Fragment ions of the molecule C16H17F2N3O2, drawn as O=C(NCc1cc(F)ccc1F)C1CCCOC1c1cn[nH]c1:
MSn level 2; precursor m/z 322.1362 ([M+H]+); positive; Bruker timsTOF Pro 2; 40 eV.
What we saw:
80.049 [10] "C5H6N+"
81.045 [35] "C4H5N2+"
107.061 [23] "C6H7N2+"
108.081 [6] "C7H10N+"
127.036 [100] "C7H5F2+"
135.092 [21] "C8H11N2+"
153.103 [35] "C8H13N2O+"
222.084 [4]
